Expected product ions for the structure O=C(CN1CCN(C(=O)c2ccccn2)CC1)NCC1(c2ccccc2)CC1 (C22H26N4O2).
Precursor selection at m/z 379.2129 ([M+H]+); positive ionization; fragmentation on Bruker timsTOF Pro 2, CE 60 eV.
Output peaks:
s (30-100%): 78.034 [C5H4N+] / 97.077 [C5H9N2+] / 98.084 [C5H10N2+] / 105.045 [C6H5N2+] / 106.029 [C6H4NO+] / 149.071 [C8H9N2O+] | m (5-30%): 83.061 [C4H7N2+] / 91.055 [C7H7+] / 103.055 [C8H7+] / 145.076 [C9H9N2+] / 175.087 [C10H11N2O+]
